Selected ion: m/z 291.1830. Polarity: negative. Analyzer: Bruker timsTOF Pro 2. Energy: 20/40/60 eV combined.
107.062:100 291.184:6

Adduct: [M-H]-
Neutral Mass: 292.1899
Candidate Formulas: C15H24N4O2 (+1.2 ppm), C12H25FN4O3 (-2.7 ppm), C15H32OS2 (+2.8 ppm), C8H21FN10O (+6.5 ppm); 10 CHNOPSFCl formulas within 10 ppm
Formula: C15H24N4O2
Fragments: 107.062 C6H7N2-
Smiles: CC1(C)COCCN1CCNC(=O)Nc1ccnc(C)c1
